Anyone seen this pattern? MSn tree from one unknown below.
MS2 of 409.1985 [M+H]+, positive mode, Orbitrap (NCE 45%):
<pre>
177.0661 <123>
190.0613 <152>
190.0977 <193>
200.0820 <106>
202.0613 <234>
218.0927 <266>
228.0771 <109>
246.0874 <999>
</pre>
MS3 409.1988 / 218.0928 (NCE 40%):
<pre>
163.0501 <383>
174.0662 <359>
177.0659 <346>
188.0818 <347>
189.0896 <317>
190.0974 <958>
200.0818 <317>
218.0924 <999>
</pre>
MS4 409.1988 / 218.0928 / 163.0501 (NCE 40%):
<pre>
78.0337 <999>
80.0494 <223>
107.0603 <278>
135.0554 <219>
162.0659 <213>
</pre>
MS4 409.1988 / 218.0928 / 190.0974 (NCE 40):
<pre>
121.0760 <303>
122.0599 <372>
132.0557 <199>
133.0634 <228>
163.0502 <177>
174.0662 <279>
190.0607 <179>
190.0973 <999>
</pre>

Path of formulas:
C21H25N6O3+, minus C10H13N3O gives C11H12N3O2+, minus C3H5N gives C8H7N2O2+
C21H25N6O3+, minus C10H13N3O gives C11H12N3O2+, minus CO gives C10H12N3O+
Elemental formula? C21H24N6O3. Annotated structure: Cc1oc2ncnc(N3CCOCC3)c2c1C(=O)N1CCN(c2ccccn2)CC1. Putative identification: 4-{6-METHYL-5-[4-(PYRIDIN-2-YL)PIPERAZINE-1-CARBONYL]FURO[2,3-D]PYRIMIDIN-4-YL}MORPHOLINE.
